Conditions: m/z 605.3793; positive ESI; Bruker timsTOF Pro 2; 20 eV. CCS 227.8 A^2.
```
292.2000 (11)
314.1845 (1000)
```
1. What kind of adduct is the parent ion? [2M+Na]+
2. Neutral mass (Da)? 291.1947
3. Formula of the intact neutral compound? C16H25N3O2
4. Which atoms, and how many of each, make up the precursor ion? C32H50N6NaO4+
